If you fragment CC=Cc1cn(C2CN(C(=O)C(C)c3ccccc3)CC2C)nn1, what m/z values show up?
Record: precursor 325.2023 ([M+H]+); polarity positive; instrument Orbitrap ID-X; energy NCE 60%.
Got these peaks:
84.0804 100
105.0695 51
110.0709 6
67.0539 4
55.0540 3
42.0336 3
82.0647 3
103.0537 2
